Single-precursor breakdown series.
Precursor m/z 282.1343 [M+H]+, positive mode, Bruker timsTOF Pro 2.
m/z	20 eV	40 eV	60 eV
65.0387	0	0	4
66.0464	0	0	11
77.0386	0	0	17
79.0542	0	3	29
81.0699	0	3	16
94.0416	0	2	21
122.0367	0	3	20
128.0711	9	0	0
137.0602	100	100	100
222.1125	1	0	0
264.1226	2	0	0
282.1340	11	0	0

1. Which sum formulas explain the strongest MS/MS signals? 137.0602 C8H9O2+, 122.0367 C7H6O2+, 94.0416 C6H6O+, 81.0699 C6H9+, 79.0542 C6H7+, 77.0386 C6H5+, 66.0464 C5H6+
2. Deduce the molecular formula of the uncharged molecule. C14H19NO5
3. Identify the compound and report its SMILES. N1(C(=O)c2oc(CC)cc2C)CCOC(CC(=O)O)C1
